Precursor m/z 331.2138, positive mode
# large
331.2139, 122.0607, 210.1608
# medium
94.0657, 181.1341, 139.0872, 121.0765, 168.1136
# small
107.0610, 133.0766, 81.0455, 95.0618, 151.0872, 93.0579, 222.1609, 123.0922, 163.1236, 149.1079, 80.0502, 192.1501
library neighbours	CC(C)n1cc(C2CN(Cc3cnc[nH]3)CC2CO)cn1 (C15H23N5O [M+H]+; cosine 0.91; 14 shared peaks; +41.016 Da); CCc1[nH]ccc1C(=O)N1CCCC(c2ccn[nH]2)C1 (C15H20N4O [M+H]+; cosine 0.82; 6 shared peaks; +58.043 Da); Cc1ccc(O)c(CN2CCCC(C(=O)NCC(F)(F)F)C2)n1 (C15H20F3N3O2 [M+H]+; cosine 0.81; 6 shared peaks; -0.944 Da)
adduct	[M+H]+
candidate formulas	C15H27FN4O3 (-0.6 ppm), C18H26N4O2 (+2.9 ppm), C18H34OS2 (+4.3 ppm); 19 CHNOPSFCl formulas within 10 ppm
formula	C18H26N4O2
groups	alcohol; tertiary amine; pyridine; pyrrolidine; pyrazole
smiles	Cc1ccc(O)c(CN2CC(CO)C(c3cnn(C(C)C)c3)C2)n1
instrument	Bruker timsTOF Pro 2
collision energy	20/40/60 eV combined
ccs	187.4
